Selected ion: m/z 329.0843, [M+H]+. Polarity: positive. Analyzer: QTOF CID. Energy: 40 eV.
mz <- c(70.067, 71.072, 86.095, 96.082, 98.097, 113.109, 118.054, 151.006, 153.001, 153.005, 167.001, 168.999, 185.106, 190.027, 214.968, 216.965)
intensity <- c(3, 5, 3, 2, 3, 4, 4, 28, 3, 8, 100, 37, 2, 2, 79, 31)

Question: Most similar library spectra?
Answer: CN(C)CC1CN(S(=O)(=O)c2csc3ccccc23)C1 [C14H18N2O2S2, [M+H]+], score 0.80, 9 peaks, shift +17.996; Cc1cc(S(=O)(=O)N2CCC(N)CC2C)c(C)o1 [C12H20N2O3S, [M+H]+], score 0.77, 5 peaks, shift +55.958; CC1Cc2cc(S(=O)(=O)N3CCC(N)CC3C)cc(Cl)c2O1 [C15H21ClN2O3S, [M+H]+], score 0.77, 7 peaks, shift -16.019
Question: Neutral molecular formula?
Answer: C13H17ClN4O2S
Question: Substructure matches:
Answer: tertiary amine, sulfonamide, pyridine, aryl chloride
Question: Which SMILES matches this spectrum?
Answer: C1(CN(C)C)CN(S(=O)(=O)c2c[nH]c3ncc(Cl)cc23)C1
